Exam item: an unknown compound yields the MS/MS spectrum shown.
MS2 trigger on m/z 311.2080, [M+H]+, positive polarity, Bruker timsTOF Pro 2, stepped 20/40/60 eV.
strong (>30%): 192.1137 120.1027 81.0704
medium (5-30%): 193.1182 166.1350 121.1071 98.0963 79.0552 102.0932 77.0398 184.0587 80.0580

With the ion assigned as [M+H]+, the free molecule has mass 311.2080 - 1.0073 = 310.2007.
Mass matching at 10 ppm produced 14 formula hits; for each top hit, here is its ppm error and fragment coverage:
C15H26N4O3 +0.8 ppm, 85%
C12H27FN4O4 -2.9 ppm, 81%
C13H23FN8 -7.2 ppm, 80%
Since C15H26N4O3 explains more fragment intensity than any rival, it was chosen (+0.8 ppm, RDBE 5).
Interpreting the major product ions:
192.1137 C10H14N3O+, loss of C5H13NO2
166.1350 C9H16N3+, loss of C6H11NO3
120.1027 C5H14NO2+, loss of C10H13N3O
102.0932 C5H12NO+, loss of C10H15N3O2
98.0963 C6H12N+, loss of C9H15N3O3
81.0704 C6H9+, loss of C9H18N4O3
79.0552 C6H7+, loss of C9H20N4O3
77.0398 C6H5+, loss of C9H22N4O3
Assign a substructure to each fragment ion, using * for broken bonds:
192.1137 *C(=O)NC1CCCCC1n1cccn1
166.1350 *NC1CCCCC1n1cccn1
120.1027 *NC(CO)CCOC
102.0932 *CC(CCOC)N*
All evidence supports C15H26N4O3 with the connectivity O=C(NC(CO)CCOC)NC1CCCCC1n1cccn1.
